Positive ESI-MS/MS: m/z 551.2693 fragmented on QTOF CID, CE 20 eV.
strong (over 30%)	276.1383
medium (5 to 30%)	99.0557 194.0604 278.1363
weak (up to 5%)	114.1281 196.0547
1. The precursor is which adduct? [2M+H]+
2. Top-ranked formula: C11H21N3O3S
3. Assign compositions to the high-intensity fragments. 99.0557 C4H7N2O+
4. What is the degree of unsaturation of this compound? 3
5. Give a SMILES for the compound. CN(C1CCCCC1)S(=O)(=O)N1CCNC(=O)C1
